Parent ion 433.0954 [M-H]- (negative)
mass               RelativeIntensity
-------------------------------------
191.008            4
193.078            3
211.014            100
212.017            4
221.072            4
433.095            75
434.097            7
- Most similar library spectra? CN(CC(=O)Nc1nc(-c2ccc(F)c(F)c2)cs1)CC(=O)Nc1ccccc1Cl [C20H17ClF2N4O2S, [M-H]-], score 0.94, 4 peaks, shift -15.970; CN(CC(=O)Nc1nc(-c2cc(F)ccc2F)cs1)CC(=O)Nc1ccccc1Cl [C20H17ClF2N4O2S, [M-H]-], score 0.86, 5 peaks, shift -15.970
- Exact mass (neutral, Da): 434.1024
- Proposed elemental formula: C20H17F3N4O2S
- The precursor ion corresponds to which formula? C20H16F3N4O2S-
- Report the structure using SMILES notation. CN(CC(=O)Nc1cccc(F)c1)CC(=O)Nc1nc(-c2cc(F)ccc2F)cs1
- MS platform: Bruker timsTOF Pro 2
- Collision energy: 20 eV
- Collision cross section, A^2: 195.4
